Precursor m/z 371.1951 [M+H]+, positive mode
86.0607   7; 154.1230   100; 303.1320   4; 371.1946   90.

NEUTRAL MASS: 370.1868
FORMULA: C19H25F3N2O2
FRAGMENTS: 303.1320 C14H18F3N2O2+, 154.1230 C9H16NO+, 86.0607 C4H8NO+
SMILES: O=C(Nc1cccc(CCC(F)(F)F)c1)C1COCCN1C1CCCC1
NAME: 4-cyclopentyl-N-[3-(3,3,3-trifluoropropyl)phenyl]morpholine-3-carboxamide
INSTRUMENT: Bruker timsTOF Pro 2
COLLISION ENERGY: 20 eV
CCS: 178.2
